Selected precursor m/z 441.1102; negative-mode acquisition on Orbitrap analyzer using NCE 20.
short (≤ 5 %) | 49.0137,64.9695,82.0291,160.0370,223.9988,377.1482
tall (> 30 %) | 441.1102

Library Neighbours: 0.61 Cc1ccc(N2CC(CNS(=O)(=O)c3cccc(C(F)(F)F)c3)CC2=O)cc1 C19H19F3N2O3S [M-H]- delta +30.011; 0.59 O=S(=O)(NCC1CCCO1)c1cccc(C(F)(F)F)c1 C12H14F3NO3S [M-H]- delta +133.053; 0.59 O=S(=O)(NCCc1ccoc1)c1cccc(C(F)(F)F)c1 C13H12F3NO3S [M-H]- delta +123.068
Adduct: [M-H]-
Formula: C20H21F3N2O4S
Smiles: CCOc1ccc(N2CC(CNS(=O)(=O)c3ccccc3C(F)(F)F)CC2=O)cc1
